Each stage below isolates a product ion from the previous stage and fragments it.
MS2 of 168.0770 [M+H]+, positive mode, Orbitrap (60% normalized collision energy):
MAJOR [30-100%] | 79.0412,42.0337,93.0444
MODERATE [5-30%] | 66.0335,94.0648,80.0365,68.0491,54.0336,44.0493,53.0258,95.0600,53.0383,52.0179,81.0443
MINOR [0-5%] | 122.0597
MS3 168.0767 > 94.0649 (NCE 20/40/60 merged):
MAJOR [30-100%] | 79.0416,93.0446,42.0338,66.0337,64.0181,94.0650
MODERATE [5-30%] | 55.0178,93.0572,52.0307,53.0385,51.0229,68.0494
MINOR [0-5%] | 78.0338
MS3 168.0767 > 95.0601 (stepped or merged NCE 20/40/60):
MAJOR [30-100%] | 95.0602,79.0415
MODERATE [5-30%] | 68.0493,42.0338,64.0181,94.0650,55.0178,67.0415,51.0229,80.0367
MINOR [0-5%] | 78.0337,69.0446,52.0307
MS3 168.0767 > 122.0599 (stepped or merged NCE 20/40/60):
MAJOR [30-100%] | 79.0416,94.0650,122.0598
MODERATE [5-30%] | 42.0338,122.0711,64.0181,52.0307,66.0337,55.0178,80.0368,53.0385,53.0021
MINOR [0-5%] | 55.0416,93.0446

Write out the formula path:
C7H10N3O2+ -(H2N2O)-> C7H8NO+
Proposed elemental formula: C7H9N3O2. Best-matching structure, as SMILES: CN(C)c1ccc(C(=O)O)nn1. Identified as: 6-(dimethylamino)pyridazine-3-carboxylic acid.
